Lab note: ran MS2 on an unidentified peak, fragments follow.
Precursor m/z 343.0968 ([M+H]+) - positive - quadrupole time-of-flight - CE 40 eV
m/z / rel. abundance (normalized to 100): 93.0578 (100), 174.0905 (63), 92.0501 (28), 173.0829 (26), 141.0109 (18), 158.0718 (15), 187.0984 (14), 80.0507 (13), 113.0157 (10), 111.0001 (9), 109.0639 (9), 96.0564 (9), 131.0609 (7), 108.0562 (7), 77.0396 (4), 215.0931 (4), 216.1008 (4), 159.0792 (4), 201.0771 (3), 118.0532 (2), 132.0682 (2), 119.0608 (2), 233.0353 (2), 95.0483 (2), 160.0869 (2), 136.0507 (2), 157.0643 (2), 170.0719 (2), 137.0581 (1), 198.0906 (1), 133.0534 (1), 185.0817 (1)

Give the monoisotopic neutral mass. 342.0884. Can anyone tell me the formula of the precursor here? C17H16ClN4O2+. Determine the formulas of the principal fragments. 173.0829 C9H9N4+, 93.0578 C6H7N+, 92.0501 C6H6N+. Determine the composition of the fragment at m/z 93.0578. C6H7N+. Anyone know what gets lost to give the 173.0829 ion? C8H7ClO2. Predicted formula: C17H15ClN4O2. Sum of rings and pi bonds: 12. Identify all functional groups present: amide, benzene ring, pyridine, pyrazole, aryl chloride. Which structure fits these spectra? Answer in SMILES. O=C(COc1ccc(Cl)cc1)Nc1ccn(Cc2ccncc2)n1.
